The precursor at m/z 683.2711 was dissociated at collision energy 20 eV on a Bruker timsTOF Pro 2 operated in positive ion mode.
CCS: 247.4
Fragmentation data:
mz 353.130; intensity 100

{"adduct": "[2M+Na]+", "formula": "C18H22N2O2S"}
